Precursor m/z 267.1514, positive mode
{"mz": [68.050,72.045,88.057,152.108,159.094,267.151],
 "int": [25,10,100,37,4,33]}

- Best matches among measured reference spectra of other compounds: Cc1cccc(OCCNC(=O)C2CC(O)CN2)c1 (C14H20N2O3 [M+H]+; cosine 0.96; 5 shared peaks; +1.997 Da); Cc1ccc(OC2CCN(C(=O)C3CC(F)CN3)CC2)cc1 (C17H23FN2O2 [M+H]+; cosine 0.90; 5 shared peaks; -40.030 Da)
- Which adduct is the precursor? [M+H]+
- Which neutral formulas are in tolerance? C16H23ClO (+1.4 ppm), C14H19FN2O2 (+4.0 ppm), C9H17F3N6 (-9.6 ppm), C7H16F2N8O (+9.8 ppm); 13 CHNOPSFCl formulas within 10 ppm
- What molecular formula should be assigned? C14H19FN2O2
- Which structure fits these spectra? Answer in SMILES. c1(C)ccccc1OCCNC(=O)C1CC(F)CN1
- Which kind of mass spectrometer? Bruker timsTOF Pro 2
- Which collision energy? stepped 20/40/60 eV
- CCS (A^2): 157.2
